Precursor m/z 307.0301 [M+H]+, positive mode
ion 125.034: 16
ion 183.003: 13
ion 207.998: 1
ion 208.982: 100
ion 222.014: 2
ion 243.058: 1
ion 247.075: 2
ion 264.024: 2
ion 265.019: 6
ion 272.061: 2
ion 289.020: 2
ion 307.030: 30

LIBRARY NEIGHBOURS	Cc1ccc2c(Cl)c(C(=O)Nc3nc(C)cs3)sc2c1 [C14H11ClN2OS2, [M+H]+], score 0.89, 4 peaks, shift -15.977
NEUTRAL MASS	306.0230
FORMULA	C14H11ClN2O2S
SMILES	Cc1ccc2c(Cl)c(C(=O)Nc3cc(C)on3)sc2c1
INSTRUMENT	Orbitrap ID-X
COLLISION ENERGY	20% (normalized)
